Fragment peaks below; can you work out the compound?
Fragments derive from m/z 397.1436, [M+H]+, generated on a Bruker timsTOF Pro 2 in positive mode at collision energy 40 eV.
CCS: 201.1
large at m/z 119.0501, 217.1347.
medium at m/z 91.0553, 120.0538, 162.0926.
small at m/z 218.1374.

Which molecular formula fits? C21H21ClN4O2
Which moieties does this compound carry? amide, tertiary amine, benzene ring, piperazine, aryl chloride
Suggested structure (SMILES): Cc1ccc(C(=O)N2CCN(Cc3nnc(-c4ccccc4Cl)o3)CC2)cc1
Chemical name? 1-{[5-(2-chlorophenyl)-1,3,4-oxadiazol-2-yl]methyl}-4-(4-methylbenzoyl)piperazine
